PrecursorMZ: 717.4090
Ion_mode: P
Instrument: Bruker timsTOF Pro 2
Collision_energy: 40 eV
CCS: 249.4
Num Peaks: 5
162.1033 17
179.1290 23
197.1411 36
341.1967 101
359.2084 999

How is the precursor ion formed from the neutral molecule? [2M+H]+
Exact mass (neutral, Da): 358.2005
Molecular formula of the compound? C19H26N4O3
Proposed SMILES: C(C(=O)NCC1CC(c2nncn2C)CC1O)c1ccc(C)c(OC)c1
